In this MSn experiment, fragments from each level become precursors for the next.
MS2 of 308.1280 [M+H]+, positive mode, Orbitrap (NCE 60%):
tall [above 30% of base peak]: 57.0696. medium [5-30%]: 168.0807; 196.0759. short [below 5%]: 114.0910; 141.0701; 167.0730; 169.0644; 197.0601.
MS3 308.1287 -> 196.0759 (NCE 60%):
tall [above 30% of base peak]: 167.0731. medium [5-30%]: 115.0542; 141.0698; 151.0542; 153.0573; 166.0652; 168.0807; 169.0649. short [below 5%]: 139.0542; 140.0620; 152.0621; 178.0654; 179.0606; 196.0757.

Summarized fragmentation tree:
C19H18NO3+ -(C6H8O2)-> C13H10NO+
1. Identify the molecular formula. C19H17NO3
2. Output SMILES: CC(C)(C)C(=O)Nc1ccc2c(c1)C(=O)C(=O)c1ccccc1-2
